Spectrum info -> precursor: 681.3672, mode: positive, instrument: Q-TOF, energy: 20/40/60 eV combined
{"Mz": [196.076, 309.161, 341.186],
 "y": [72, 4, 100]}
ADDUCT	[2M+H]+
FORMULA	C20H24N2O3
SMILES	N1(C(=O)c2cccc(-c3ccccn3)c2C)CC(OC)CC1COC
